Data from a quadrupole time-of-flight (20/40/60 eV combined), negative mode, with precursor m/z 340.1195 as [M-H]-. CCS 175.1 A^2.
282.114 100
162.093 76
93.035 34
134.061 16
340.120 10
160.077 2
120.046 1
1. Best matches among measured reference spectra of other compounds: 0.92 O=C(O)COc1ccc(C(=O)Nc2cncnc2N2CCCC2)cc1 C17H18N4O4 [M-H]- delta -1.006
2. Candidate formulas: C10H21FN5O5P (+1.0 ppm), C19H19NO5 (+1.3 ppm), C14H20ClN5O3 (+3.8 ppm), C12H19F4N5S (-8.7 ppm); 61 CHNOPSFCl formulas within 10 ppm
3. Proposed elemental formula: C19H19NO5
4. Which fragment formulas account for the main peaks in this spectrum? 282.114 C17H16NO3-; 162.093 C10H12NO-; 93.035 C6H5O-
5. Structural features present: carboxylic acid; amide; phenol; benzene ring
6. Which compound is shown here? 2-[4-(8-hydroxy-4-methyl-1,2,3,4-tetrahydroquinoline-1-carbonyl)phenoxy]acetic acid
7. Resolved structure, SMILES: CC1CCN(C(=O)c2ccc(OCC(=O)O)cc2)c2c(O)cccc21
